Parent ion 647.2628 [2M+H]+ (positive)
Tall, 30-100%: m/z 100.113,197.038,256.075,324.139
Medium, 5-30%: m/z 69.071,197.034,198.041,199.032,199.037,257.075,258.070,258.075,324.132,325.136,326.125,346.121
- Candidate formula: C17H22ClNO3
- formula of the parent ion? C34H45Cl2N2O6+
- Resolved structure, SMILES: c1c(CC(=O)N(C)C(C)C2CC2)cc2c(c1Cl)OCCCO2
- MS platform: Bruker timsTOF Pro 2
- CE: 60 eV
- Collision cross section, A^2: 248.2
